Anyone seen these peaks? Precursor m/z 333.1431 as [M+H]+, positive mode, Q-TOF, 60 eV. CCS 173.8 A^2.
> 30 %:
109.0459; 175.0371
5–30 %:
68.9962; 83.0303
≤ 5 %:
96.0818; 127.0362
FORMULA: C15H19F3N2O3
GROUPS: amide, alcohol, tertiary amine, benzene ring, piperidine, trifluoromethyl
SMILES: NC(=O)CC1(O)CCCN(Cc2ccc(OC(F)(F)F)cc2)C1
